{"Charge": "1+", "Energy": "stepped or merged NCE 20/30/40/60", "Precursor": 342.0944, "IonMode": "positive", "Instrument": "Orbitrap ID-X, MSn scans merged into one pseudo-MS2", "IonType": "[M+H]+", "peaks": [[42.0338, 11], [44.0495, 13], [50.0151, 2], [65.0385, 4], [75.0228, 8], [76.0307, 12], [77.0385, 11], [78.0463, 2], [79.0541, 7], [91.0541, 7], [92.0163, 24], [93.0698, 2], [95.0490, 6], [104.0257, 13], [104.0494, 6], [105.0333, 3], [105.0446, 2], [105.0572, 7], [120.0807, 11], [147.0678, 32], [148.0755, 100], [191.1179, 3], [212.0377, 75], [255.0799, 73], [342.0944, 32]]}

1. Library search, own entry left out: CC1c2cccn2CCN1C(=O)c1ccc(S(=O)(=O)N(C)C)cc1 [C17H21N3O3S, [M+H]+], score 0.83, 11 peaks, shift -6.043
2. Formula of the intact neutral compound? C14H19N3O3S2
3. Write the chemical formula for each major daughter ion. 255.0799 C11H15N2O3S+; 212.0377 C9H10NO3S+; 148.0755 C9H10NO+; 147.0678 C9H9NO+; 104.0257 C7H4O+; 92.0163 C2H6NOS+; 76.0307 C6H4+; 44.0495 C2H6N+
4. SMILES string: CCSC1=NCCN1C(=O)c1ccc(S(=O)(=O)N(C)C)cc1
